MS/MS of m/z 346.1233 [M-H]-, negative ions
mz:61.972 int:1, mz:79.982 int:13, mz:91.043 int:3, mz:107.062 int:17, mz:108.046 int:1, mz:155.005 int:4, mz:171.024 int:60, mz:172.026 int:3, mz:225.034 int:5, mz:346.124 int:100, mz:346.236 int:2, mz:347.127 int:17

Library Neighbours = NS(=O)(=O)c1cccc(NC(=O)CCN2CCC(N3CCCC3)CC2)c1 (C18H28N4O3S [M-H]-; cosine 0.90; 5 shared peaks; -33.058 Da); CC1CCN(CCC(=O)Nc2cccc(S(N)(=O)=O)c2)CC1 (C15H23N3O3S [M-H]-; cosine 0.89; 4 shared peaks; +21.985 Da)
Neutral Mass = 347.1304
Formula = C17H21N3O3S
Groups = amide, aniline nitrogen, sulfonamide, benzene ring
Smiles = Cc1ccc(C)c(NC(C)C(=O)Nc2cccc(S(N)(=O)=O)c2)c1
Name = 2-[(2,5-dimethylphenyl)amino]-N-(3-sulfamoylphenyl)propanamide
Instrument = Bruker timsTOF Pro 2
Collision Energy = 20/40/60 eV combined
Ccs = 191.6
